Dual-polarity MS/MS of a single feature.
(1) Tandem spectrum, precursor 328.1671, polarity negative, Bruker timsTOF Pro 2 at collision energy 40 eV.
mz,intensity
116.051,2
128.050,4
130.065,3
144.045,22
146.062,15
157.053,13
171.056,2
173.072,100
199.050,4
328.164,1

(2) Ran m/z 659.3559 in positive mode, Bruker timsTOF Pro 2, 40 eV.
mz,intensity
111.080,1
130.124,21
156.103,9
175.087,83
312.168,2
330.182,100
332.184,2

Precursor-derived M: 329.1744 from 328.1671 as [M-H]-; 329.1743 from 659.3559 as [2M+H]+.
{"formula": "C18H23N3O3", "fragments": "from the [2M+H]+ precursor, 330.182 C18H24N3O3+; 175.087 C10H11N2O+; 156.103 C8H14NO2+; 130.124 C7H16NO+", "smiles": "c1ccc2c(CNC(=O)NCCC3CCCCO3)cc(=O)[nH]c2c1"}
